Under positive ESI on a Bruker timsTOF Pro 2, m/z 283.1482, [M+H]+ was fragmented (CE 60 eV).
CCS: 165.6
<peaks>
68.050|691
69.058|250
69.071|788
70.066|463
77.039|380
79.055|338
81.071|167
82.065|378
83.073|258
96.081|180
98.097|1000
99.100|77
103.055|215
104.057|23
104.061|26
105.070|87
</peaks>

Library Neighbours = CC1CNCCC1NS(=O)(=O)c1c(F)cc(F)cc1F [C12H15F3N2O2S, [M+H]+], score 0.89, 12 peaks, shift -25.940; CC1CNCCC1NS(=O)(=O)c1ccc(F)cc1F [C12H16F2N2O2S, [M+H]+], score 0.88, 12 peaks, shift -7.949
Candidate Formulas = C11H23FN2O3S (-1.5 ppm), C14H22N2O2S (+2.6 ppm), C7H19FN8OS (+8.0 ppm); 21 CHNOPSFCl formulas within 10 ppm
Formula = C14H22N2O2S
Precursor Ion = C14H23N2O2S+
Fragments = 98.097 C6H12N+, 77.039 C6H5+, 70.066 C4H8N+, 69.071 C5H9+, 68.050 C4H6N+
Smiles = CCc1ccccc1S(=O)(=O)NC1CCNCC1C
Name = 2-ethyl-N-(3-methylpiperidin-4-yl)benzene-1-sulfonamide
